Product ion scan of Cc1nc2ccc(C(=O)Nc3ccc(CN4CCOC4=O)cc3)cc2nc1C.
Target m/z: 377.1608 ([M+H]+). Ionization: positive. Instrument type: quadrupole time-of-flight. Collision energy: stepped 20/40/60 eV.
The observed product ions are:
100.040/10(C4H6NO2+) 130.066/3(C9H8N+) 142.053/3(C9H6N2+) 157.077/38(C10H9N2+) 159.091/3(C10H11N2+) 185.072/100(C11H9N2O+) 290.129/32(C18H16N3O+) 377.162/32(C21H21N4O3+)
CCS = 185.5
